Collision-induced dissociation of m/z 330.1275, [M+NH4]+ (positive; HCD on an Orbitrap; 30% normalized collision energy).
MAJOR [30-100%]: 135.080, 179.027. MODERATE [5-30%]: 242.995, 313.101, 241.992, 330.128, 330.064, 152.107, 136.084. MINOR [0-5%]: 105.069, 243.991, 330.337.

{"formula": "C17H16N2O2S", "smiles": "N(Cc1ccc(-c2cccs2)o1)C(=O)Nc1ccccc1C"}
